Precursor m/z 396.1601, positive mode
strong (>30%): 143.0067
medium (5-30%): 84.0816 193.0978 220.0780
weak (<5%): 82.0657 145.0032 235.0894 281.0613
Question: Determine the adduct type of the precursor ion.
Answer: [M+H]+
Question: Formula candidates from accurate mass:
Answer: C18H23ClFN5O2 (+1.0 ppm), C10H27ClFN7O4S (+2.6 ppm), C10H21F4N7O5 (-3.1 ppm); 114 CHNOPSFCl formulas within 10 ppm
Question: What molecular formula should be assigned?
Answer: C18H23ClFN5O2
Question: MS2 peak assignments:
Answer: 143.0067 C7H5ClF+, 84.0816 C5H10N+, 82.0657 C5H8N+
Question: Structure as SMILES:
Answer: COCCN(Cc1ccc(F)cc1Cl)C(=O)c1cn(C2CCNCC2)nn1
Question: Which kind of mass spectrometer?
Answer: Bruker timsTOF Pro 2
Question: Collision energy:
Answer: 40 eV
Question: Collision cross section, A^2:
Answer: 195.5
